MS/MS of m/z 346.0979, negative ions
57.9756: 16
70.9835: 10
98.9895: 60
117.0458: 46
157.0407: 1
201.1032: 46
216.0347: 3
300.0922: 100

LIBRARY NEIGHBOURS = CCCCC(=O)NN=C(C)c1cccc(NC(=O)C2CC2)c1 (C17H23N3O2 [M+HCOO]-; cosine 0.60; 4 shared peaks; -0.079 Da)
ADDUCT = [M+HCOO]-
CANDIDATE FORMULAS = C14H15N5OS (-0.1 ppm), C10H20FNO6S (+0.5 ppm), C15H21Cl2NO (-1.1 ppm), C13H17ClFN3O2 (+1.2 ppm), C10H18ClF2N3O3 (-2.6 ppm); 18 CHNOPSFCl formulas within 5 ppm
FORMULA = C14H15N5OS
PRECURSOR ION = C15H16N5O3S-
NAME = 3-methyl-N-[3-([1,2,4]triazolo[3,4-b][1,3,4]thiadiazol-6-yl)phenyl]butanamide
SMILES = CC(C)CC(=O)Nc1cccc(-c2nn3cnnc3s2)c1
INSTRUMENT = Orbitrap ID-X, MSn scans merged into one pseudo-MS2
COLLISION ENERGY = merged NCE 15/20/40/60
